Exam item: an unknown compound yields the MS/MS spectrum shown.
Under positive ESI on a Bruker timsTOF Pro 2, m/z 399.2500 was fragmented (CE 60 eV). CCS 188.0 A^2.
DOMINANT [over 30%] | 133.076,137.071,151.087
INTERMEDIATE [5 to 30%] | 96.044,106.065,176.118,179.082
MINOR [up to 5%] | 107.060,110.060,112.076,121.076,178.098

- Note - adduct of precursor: [M+H]+
- Formula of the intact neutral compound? C21H30N6O2
- Please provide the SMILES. Cc1nc(C)c(CCC(=O)N2CCN(c3ccc(CN(C)C)cn3)CC2)c(=O)[nH]1
